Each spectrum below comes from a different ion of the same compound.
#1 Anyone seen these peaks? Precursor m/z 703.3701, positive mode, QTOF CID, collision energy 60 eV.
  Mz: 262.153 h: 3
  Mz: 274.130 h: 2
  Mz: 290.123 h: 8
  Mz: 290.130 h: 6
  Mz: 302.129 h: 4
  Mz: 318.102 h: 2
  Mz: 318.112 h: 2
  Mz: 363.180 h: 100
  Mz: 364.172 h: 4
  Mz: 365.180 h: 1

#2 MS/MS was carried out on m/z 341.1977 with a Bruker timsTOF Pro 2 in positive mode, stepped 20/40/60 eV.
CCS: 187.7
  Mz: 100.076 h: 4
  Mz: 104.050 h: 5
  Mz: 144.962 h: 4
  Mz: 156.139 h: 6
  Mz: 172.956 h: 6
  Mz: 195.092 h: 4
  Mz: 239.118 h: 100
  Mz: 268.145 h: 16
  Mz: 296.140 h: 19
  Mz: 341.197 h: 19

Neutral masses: 340.1904 from 703.3701 as [2M+Na]+, 340.1904 from 341.1977 as [M+H]+.
{"formula": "C19H24N4O2", "fragments": "from the [M+H]+ precursor, 296.140 C17H18N3O2+; 268.145 C16H18N3O+; 239.118 C15H15N2O+; 195.092 C13H11N2+", "smiles": "CCNC(=O)CNC(=O)c1nc(-c2ccccc2)n2c1CCCCC2"}
